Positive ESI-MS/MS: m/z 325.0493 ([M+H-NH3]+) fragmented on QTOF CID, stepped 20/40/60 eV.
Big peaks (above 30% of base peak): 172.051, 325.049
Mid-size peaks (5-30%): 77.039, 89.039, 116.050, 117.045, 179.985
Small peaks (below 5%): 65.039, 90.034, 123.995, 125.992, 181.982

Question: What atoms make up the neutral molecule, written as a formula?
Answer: C16H12ClN5O2
Question: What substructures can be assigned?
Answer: amide; benzene ring; aryl chloride
Question: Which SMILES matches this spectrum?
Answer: c1cc(Cl)c(C(N)=O)c(NC(=O)c2cnn(-c3ccccc3)n2)c1
